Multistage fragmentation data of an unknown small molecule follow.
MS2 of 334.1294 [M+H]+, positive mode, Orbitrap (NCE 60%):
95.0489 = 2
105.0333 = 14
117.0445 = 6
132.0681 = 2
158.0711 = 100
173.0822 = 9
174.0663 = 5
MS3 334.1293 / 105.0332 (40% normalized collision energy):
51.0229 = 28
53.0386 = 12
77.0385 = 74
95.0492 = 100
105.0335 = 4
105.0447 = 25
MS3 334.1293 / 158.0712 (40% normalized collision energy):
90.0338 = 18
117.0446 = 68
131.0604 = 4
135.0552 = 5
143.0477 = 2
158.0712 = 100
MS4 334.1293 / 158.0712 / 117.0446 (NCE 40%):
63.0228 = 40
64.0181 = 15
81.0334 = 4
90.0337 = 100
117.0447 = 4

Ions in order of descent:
C18H16N5O2+, minus C11H11N5O gives C7H5O+
C18H16N5O2+, minus C9H8N2O2 gives C9H8N3+, minus C2H3N gives C7H5N2+
What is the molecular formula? C18H15N5O2
Identify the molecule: N-{[3-(1-METHYL-1H-1,3-BENZODIAZOL-5-YL)-1,2,4-OXADIAZOL-5-YL]METHYL}BENZAMIDE
Candidate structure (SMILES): Cn1cnc2cc(-c3noc(CNC(=O)c4ccccc4)n3)ccc21
